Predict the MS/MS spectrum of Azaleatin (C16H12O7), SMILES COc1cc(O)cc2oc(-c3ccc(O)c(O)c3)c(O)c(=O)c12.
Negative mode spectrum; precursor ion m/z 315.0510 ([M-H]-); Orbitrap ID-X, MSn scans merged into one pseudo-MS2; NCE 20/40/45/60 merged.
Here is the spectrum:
- Abundant [30-100%]: 271.025 / 315.050 / 243.030 / 65.003
- Less abundant [5-30%]: 121.029 / 165.019 / 97.029 / 89.003 / 227.035 / 93.034 / 199.040 / 300.027
